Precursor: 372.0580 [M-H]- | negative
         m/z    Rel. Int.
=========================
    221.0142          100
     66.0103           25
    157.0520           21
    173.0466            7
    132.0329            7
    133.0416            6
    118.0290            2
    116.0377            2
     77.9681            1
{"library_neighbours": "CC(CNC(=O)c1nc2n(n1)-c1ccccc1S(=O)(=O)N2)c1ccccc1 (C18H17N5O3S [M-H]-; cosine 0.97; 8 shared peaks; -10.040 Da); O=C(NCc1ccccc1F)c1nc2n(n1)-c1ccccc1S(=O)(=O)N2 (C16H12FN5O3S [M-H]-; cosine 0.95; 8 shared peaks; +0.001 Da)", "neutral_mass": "373.0645", "candidate_formulas": "C13H19ClF2NO5P (-1.3 ppm), C16H12FN5O3S (+2.1 ppm), C9H16ClF4N3O6 (-2.9 ppm), C19H8F5N3 (+3.9 ppm), C10H14ClF6N3O3 (+6.7 ppm); 148 CHNOPSFCl formulas within 10 ppm", "formula": "C16H12FN5O3S", "fragments": "221.0142 C8H5N4O2S-; 157.0520 C8H5N4-; 66.0103 C2N3-", "smiles": "O=C(NCc1ccc(F)cc1)c1nc2n(n1)-c1ccccc1S(=O)(=O)N2", "instrument": "Bruker timsTOF Pro 2", "collision_energy": "40 eV", "ccs": "188.2"}
